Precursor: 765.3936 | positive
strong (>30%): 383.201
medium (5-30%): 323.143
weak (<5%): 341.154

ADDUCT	[2M+H]+
FORMULA	C19H30N2O4S
PRECURSOR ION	C38H61N4O8S2+
INSTRUMENT	Bruker timsTOF Pro 2
COLLISION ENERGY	20 eV
CCS	277.0
